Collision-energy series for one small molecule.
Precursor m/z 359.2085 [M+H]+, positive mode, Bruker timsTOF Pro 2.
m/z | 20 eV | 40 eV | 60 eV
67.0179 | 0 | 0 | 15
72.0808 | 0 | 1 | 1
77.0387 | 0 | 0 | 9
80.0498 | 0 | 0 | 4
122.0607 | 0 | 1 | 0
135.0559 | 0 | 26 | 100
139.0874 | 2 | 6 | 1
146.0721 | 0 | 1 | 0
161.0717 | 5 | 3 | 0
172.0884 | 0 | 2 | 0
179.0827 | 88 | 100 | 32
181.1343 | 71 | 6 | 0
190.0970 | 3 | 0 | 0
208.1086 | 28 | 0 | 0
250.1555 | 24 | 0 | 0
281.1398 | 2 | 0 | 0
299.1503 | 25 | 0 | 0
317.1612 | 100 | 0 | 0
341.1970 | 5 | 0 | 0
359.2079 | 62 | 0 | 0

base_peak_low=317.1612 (C16H21N4O3+); base_peak_high=135.0559 (C7H7N2O+)
Determine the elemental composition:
C19H26N4O3
Top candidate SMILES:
CC1Cc2c(C(=O)N(Cc3cc(C4CC4)on3)C(C)C)n[nH]c2C(C)O1
